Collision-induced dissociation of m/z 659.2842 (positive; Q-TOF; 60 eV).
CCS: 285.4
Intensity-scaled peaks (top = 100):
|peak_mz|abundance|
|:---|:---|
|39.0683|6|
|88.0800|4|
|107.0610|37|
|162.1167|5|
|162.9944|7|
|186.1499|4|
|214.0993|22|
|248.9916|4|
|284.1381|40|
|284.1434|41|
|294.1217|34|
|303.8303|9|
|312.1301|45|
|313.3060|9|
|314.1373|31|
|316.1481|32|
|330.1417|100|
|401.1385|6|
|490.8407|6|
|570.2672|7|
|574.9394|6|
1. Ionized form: [2M+H]+
2. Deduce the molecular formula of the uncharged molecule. C17H19N3O4
3. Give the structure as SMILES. Cc1cc(CO)oc1C(=O)NC1CCCN(c2cccnc2)C1=O
4. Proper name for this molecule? 5-(hydroxymethyl)-3-methyl-N-[2-oxo-1-(pyridin-3-yl)piperidin-3-yl]furan-2-carboxamide
